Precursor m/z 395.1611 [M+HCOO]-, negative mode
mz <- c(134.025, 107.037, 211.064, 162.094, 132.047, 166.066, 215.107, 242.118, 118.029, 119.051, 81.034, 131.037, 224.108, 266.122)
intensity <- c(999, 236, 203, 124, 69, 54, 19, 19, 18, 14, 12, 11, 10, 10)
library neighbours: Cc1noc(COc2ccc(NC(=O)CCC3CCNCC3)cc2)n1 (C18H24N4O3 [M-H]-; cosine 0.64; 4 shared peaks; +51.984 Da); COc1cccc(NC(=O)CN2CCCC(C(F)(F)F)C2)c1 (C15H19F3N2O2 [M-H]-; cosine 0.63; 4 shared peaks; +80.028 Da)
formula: C21H22N2O3
smiles: CC1(C)CN(C(=O)c2cccc(C(=O)NC3CC3)c2)c2ccccc2O1
instrument: Bruker timsTOF Pro 2
collision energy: 60 eV
ccs: 195.1
